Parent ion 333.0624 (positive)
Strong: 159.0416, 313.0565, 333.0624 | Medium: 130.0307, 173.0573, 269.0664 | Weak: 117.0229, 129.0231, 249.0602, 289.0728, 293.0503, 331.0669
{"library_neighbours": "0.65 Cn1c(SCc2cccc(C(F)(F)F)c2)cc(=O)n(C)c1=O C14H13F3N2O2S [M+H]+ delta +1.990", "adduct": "[M+H]+", "neutral_mass": "332.0555", "formula": "C12H11F3N4O2S", "fragments": "313.0565 C12H11F2N4O2S+; 289.0728 C11H12F3N4S+; 269.0664 C11H11F2N4S+; 249.0602 C11H10FN4S+; 159.0416 C8H6F3+", "smiles": "COC(=O)Nc1nc(SCc2cccc(C(F)(F)F)c2)n[nH]1", "instrument": "Orbitrap ID-X", "collision_energy": "20% (normalized)"}
